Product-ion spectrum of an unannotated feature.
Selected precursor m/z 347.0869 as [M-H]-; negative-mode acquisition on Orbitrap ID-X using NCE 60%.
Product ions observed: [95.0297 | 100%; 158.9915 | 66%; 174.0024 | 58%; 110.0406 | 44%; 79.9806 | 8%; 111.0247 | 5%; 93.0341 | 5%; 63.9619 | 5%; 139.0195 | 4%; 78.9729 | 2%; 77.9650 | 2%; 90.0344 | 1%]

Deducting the [M-H]- adduct from the precursor gives 347.0869 + 1.0073 = 348.0942 Da.
Note: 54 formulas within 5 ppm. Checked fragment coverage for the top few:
C17H17FN2O3S -0.6 ppm, 100%
C8H19F2N6O3PS -0.9 ppm, 100%
C9H19ClF2N6O2S -1.4 ppm, 100%
Parsimony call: C17H17FN2O3S (-0.6 ppm, RDBE 10) beats C8H19F2N6O3PS, which covers the fragments equally but needs more heteroatom kinds.
Consistent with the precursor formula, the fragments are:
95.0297 C6H4F-, loss of C11H12N2O3S
79.9806 H2NO2S-, loss of C17H14FNO
63.9619 O2S-, loss of C17H16FN2O
Record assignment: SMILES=O=C1CCC(NS(=O)(=O)c2ccc(F)cc2)C(c2ccccc2)N1; formula=C17H17FN2O3S
